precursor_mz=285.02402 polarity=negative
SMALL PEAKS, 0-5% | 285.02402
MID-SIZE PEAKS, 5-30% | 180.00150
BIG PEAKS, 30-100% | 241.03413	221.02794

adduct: [M-H]-
formula: C12H9ClF2N2O2
smiles: Cc1nn(-c2cccc(Cl)c2)c(C(F)F)c1C(=O)O
instrument: Orbitrap ID-X
collision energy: NCE 20
